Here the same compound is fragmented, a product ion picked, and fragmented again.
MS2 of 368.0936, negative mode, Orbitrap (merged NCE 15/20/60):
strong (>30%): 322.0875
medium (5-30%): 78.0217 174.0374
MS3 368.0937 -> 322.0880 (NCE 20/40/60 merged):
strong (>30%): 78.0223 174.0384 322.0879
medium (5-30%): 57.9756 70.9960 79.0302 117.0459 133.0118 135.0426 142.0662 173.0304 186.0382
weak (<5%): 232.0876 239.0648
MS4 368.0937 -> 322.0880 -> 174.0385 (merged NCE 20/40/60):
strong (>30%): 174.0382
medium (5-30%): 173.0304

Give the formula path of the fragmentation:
C16H14N7O2S- -(CH2O2)-> C15H12N7S- -(C5H4N6)-> C10H8NS-
Precursor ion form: [M+HCOO]-. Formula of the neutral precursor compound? C15H13N7S. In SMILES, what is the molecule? c1ccc(-c2csc(CCNc3ccc4nnnn4n3)n2)cc1.
